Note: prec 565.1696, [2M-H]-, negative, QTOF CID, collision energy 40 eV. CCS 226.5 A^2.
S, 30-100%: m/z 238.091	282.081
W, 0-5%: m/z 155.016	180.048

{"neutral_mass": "283.0878", "formula": "C13H17NO4S", "rdbe": "6", "smiles": "Cc1scc(C(=O)N2CCOCC2CC(=O)O)c1C"}
